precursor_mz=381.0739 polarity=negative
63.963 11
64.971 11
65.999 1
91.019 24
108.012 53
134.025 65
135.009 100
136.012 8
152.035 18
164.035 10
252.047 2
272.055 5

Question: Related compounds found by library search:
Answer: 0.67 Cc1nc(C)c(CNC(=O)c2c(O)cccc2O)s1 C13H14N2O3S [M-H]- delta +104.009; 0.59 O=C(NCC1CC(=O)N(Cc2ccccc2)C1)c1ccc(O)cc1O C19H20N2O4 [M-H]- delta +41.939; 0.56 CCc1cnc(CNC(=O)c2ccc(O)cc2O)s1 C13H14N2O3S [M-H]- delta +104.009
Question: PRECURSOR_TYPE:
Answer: [M-H]-
Question: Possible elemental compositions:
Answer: C14H17F3N2O5S (+0.4 ppm), C28H14S (-1.2 ppm), C18H19ClO7 (-2.0 ppm); 189 CHNOPSFCl formulas within 10 ppm
Question: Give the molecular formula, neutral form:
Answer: C14H17F3N2O5S
Question: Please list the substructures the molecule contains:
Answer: amide, phenol, sulfonamide, benzene ring, pyrrolidine, trifluoromethyl
Question: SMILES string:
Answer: CN(C)S(=O)(=O)C1CN(C(=O)c2c(O)cccc2O)CC1C(F)(F)F
Question: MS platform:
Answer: Bruker timsTOF Pro 2
Question: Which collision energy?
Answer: 40 eV
Question: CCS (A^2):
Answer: 173.3
